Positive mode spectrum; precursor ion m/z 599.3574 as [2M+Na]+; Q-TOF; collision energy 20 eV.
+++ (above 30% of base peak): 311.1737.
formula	C17H24N2O2
precursor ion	C34H48N4NaO4+
rdbe	7
